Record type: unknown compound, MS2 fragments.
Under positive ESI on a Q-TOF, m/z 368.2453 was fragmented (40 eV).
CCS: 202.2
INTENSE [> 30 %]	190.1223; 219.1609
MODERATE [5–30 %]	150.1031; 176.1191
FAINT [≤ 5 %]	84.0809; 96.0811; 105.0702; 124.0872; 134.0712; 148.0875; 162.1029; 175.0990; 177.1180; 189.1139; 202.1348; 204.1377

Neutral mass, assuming [M+H]+: 368.2453 - 1.0073 = 367.2380 Da.
Mass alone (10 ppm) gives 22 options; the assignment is C21H29N5O, error +2.2 ppm, RDBE 10.
Breaking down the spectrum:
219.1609 C12H19N4+, loss of C9H11NO
190.1223 C12H16NO+, loss of C9H14N4
176.1191 C10H14N3+, loss of C11H16N2O
175.0990 C9H11N4+, loss of C12H19NO
150.1031 C8H12N3+, loss of C13H18N2O
Each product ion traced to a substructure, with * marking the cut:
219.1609 *C(C)N1CCN(c2cc(C3CC3)n[nH]2)CC1
176.1191 *CCN(CC*)c1cc(C2CC2)n[nH]1
175.0990 *c1cc(N2CCN(C(*)C)CC2)[nH]n1
What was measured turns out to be C(NC(=O)C(C)N1CCN(c2cc(C3CC3)n[nH]2)CC1)c1ccccc1C, i.e. C21H29N5O.
